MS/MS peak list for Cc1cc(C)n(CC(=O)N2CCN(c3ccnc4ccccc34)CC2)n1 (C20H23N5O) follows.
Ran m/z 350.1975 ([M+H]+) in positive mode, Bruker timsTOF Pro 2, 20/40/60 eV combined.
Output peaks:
m/z;height
98.0607;83
109.0766;368
143.0733;60
144.0814;21
145.0767;29
156.0692;38
157.0763;82
169.0766;26
171.0923;160
206.1287;24
214.1349;115
350.1983;999
Ion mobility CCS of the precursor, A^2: 180.4
